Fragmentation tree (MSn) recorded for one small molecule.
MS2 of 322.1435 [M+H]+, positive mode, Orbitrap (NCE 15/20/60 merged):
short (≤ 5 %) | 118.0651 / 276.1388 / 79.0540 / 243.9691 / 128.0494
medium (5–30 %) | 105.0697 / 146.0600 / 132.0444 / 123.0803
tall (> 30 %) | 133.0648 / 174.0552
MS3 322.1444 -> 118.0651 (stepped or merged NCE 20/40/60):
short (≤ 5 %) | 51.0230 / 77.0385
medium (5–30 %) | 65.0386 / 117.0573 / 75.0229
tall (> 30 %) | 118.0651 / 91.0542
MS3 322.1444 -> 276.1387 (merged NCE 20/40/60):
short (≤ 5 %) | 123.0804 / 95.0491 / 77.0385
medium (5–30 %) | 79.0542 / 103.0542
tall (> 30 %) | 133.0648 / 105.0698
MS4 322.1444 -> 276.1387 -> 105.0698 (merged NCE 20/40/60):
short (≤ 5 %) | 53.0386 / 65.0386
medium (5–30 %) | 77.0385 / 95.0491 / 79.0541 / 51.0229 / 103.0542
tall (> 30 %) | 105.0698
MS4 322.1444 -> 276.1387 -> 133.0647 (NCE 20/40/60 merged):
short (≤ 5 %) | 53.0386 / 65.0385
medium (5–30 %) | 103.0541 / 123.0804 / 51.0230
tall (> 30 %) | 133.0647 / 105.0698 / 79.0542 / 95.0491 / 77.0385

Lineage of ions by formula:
C20H20NO3+ -(C12H12O3)-> C8H8N+
C20H20NO3+ -(CH2O2)-> C19H18NO+ -(C11H9NO)-> C8H9+
C20H20NO3+ -(CH2O2)-> C19H18NO+ -(C10H9N)-> C9H9O+
Formula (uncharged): C20H19NO3
Canonical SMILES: Cc1ccc(C(=O)CC(C(=O)O)c2c[nH]c3ccccc23)c(C)c1
Name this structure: Auxinole
